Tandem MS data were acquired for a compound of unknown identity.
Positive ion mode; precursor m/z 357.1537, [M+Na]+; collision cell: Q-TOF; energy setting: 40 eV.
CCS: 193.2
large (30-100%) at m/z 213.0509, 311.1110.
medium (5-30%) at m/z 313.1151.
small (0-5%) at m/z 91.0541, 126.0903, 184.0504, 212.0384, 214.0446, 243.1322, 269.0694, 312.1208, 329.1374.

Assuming [M+Na]+, subtracting the adduct gives 357.1537 - 22.9892 = 334.1645 Da for the neutral.
How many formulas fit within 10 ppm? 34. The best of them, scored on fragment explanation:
C16H22N4O4 +1.1 ppm, 95%
C11H23ClN8O2 +3.7 ppm, 93%
C10H23N8O3P +4.2 ppm, 94%
best_formula=C16H22N4O4 ppm_error=+1.1 rdbe=8
Annotated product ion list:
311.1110 C14H16N4NaO3+, loss of ethanol (C2H6O)
184.0504 C10H6N3O+, loss of C6H16NNaO3
Which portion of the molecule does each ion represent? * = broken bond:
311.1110 *C(=O)c1c(C)nn2c(=O)cc(CN3CCOCC3C)[nH]c12
Annotation: CCOC(=O)c1c(C)nn2c(=O)cc(CN3CCOCC3C)[nH]c12, C16H22N4O4
